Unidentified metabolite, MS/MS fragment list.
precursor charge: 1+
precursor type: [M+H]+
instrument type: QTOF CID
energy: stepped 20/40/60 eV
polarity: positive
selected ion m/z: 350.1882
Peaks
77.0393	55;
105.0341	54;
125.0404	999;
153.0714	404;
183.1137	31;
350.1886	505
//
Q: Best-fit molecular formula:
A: C18H24FN3O3
Q: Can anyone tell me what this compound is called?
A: 1-{1-[(4-ethoxy-3-fluorophenyl)methyl]azetidin-3-yl}-N-methyl-5-oxopyrrolidine-3-carboxamide
Q: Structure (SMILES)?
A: O=C(NC)C1CC(=O)N(C2CN(Cc3ccc(OCC)c(F)c3)C2)C1
